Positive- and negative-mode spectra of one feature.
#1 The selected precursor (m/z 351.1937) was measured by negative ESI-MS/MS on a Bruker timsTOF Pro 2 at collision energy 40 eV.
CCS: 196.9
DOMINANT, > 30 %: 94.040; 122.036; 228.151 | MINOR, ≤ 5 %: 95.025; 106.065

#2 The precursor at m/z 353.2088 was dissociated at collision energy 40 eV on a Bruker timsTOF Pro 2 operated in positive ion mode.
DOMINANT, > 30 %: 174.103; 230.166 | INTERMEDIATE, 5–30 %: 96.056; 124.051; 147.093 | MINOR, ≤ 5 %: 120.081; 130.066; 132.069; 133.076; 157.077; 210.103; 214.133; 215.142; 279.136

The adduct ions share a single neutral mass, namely 352.2010 from 351.1937 as [M-H]-; 352.2015 from 353.2088 as [M+H]+.
- Anyone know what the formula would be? C19H24N6O
- What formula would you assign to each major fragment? from the [M-H]- precursor, 228.151 C14H18N3-; 122.036 C5H4N3O-; 106.065 C7H8N-; 94.040 C4H4N3-
- Deduced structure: Cc1cccc(-n2nc(C(C)(C)C)cc2NC(=O)CCc2nnc[nH]2)c1
- Known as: N-[3-tert-butyl-1-(3-methylphenyl)-1H-pyrazol-5-yl]-3-(4H-1,2,4-triazol-3-yl)propanamide
